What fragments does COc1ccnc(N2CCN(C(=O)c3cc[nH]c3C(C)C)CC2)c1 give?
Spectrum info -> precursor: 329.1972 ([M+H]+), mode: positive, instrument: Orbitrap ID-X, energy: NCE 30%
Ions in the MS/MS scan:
136.0756 [100] C8H10NO+; 194.1288 [56] C10H16N3O+; 151.0865 [6] C8H11N2O+
